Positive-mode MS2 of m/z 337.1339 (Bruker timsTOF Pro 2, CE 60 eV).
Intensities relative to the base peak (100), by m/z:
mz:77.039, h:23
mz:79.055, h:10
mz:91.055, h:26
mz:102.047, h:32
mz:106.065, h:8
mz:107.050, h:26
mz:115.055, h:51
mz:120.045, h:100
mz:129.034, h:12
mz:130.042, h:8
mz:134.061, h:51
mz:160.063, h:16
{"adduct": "[M+H]+", "formula": "C15H20N4O3S", "smiles": "c1(-n2cc(S(=O)(=O)N3CCCC3CN)cn2)ccccc1OC"}
